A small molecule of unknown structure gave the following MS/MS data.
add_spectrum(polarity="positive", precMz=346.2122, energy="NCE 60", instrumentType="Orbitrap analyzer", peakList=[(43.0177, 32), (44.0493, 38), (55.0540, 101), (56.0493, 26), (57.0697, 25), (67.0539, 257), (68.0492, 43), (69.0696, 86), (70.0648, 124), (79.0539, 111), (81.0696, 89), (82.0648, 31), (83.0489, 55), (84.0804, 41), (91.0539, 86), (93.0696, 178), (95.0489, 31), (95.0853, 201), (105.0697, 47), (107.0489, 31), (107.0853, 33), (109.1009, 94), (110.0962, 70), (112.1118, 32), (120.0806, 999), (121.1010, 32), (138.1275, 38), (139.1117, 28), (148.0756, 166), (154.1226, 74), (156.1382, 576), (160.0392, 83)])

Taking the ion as [M+H]+, the neutral mass is 346.2122 - 1.0073 = 345.2049 Da.
Considering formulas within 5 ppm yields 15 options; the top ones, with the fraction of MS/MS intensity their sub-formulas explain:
C19H27N3O3 -0.9 ppm, 100%
C13H28N7O2P +2.1 ppm, 98%
C12H27N9OS -2.9 ppm, 98%
Tied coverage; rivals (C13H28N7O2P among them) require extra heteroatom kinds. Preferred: C19H27N3O3, -0.9 ppm, RDBE 8.
My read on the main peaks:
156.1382 C9H18NO+, loss of C10H10N2O2
120.0806 C8H10N+, loss of C11H18N2O3
95.0853 C7H11+, loss of C12H17N3O3
93.0696 C7H9+, loss of C12H19N3O3
67.0539 C5H7+, loss of C14H21N3O3
Structural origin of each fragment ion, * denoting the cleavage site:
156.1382 *N1CCC(C2CCOCC2)C1
93.0696 *Cc1ccc(*)cc1
Verdict: CNC(=O)c1ccc(CNC(=O)N2CCC(C3CCOCC3)C2)cc1 (formula C19H27N3O3).
